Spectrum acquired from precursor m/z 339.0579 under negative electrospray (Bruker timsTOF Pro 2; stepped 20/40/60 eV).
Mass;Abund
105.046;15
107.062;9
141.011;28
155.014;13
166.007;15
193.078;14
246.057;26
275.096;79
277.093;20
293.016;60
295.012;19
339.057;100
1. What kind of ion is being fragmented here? [M-H]-
2. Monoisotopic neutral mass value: 340.0648
3. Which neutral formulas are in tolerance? C15H17ClN2O3S (+1.0 ppm), C14H17N2O4PS (+1.5 ppm), C11H21ClF3O2PS (+3.3 ppm); 117 CHNOPSFCl formulas within 10 ppm
4. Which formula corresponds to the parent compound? C15H17ClN2O3S
5. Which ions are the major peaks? 293.016 C13H10ClN2O2S-; 246.057 C13H12NO2S-; 141.011 C7H6ClO-
6. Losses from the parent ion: C2H6O (ethanol) to 293.016
7. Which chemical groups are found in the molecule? sulfonamide, benzene ring, pyridine, aryl chloride
8. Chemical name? 5-chloro-2-ethoxy-4-methyl-N-(3-methylpyridin-2-yl)benzene-1-sulfonamide
9. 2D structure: CCOc1cc(C)c(Cl)cc1S(=O)(=O)Nc1ncccc1C
